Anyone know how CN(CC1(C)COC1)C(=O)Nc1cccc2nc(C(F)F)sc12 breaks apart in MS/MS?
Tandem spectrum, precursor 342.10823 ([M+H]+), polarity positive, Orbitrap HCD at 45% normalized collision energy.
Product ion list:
#M/Z,Relative intensity
42.03373,5
44.04939,100
55.05409,7
85.06460,7
98.09625,18
201.02914,7
227.00848,6
